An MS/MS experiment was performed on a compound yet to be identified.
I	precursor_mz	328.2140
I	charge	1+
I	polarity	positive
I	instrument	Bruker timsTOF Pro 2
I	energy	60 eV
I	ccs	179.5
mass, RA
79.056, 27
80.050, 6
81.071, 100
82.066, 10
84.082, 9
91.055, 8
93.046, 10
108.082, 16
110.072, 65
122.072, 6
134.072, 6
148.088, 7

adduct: [M+H]+
neutral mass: 327.2059
fragments: 110.072 C5H8N3+, 108.082 C7H10N+, 93.046 C5H5N2+, 81.071 C6H9+, 79.056 C6H7+
formula: C18H25N5O
groups: amide; nitrile; piperidine
smiles: Cc1ccc(NC2CCN(C(=O)C3(C#N)CCCCC3)CC2)nn1
name: 1-{4-[(6-methylpyridazin-3-yl)amino]piperidine-1-carbonyl}cyclohexane-1-carbonitrile
